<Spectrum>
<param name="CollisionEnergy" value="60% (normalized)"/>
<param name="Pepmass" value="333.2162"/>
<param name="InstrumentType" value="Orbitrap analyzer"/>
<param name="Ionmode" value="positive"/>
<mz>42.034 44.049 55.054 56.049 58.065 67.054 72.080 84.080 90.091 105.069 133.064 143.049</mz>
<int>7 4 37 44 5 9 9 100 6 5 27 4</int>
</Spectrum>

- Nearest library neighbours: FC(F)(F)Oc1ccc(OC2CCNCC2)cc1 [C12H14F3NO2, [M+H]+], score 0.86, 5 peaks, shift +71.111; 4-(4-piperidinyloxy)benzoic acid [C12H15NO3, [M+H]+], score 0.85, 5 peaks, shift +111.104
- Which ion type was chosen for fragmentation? [M+H]+
- Formulas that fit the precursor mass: C14H29ClN6O (-0.6 ppm), C12H25FN8O2 (+1.4 ppm), C9H26F2N8O3 (-2.0 ppm), C19H28N2O3 (-3.2 ppm), C17H27F3N2O (+4.1 ppm); 10 CHNOPSFCl formulas within 5 ppm
- Candidate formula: C19H28N2O3
- 2D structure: CN(CCCO)C1CCN(C(=O)C2(O)Cc3ccccc3C2)CC1
